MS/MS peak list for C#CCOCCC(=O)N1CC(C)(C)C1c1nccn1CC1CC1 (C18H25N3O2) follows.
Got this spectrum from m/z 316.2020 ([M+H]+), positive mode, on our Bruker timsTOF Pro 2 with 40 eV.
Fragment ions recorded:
121.076;2%  123.092;100%  135.093;9%
177.139;79%
Collision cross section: 172.2
